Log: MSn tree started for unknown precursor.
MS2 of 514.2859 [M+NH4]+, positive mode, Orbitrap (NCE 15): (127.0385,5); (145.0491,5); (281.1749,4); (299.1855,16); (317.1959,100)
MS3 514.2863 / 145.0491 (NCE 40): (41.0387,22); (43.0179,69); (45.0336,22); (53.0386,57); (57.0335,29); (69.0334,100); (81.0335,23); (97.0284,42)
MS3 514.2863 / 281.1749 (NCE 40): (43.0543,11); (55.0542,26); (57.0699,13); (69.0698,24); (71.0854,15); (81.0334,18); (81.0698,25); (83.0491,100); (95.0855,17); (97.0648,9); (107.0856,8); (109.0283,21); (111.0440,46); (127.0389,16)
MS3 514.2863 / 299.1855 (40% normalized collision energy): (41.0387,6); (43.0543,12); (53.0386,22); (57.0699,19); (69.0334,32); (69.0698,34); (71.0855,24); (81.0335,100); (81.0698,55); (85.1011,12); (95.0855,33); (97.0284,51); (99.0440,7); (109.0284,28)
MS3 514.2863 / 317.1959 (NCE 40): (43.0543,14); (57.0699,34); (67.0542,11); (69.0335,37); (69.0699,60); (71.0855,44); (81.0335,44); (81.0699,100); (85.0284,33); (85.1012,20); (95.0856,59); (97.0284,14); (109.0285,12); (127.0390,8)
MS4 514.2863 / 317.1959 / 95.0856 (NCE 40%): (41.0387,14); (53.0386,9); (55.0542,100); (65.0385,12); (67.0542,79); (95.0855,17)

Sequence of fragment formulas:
C22H44NO12+, minus C16H35NO8 gives C6H9O4+
C22H44NO12+, minus C6H19NO8 gives C16H25O4+
C22H44NO12+, minus C6H17NO7 gives C16H27O5+
C22H44NO12+, minus C6H15NO6 gives C16H29O6+, minus C9H18O6 gives C7H11+
1. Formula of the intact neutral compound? C22H40O12
2. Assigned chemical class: Lipids and lipid-like molecules > Saccharolipids
3. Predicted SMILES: CC(C)CCCCCCC(=O)OCC1OC(OC2OC(CO)C(O)C(O)C2O)C(O)C(O)C1O
